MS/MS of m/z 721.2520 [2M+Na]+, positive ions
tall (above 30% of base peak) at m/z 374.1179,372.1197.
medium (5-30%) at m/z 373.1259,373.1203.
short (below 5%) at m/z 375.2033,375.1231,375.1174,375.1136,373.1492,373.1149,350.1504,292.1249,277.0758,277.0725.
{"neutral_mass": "349.1306", "formula": "C16H20ClN5O2", "precursor_ion": "C32H40Cl2N10NaO4+", "instrument": "Bruker timsTOF Pro 2", "collision_energy": "40 eV", "ccs": "261.1"}
